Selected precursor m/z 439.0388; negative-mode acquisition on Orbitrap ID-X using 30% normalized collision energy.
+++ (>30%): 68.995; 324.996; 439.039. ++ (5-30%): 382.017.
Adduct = [M-H]-
Candidate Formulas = C24H12N2O5S (-1.4 ppm), C16H11ClF6N4O2 (-3.2 ppm), C20H14ClN4O4P (+4.4 ppm), C15H19F2N2O5PS2 (+4.5 ppm); 183 CHNOPSFCl formulas within 5 ppm
Formula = C16H11ClF6N4O2
Fragments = 382.017 C14H7ClF6N3O-; 68.995 CF3-
Groups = benzene ring; pyrimidine; trifluoromethyl; aryl chloride
Smiles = Cn1c2c(c(=O)n(C)c1=O)C(C(F)(F)F)(C(F)(F)F)N=C(c1ccc(Cl)cc1)N2
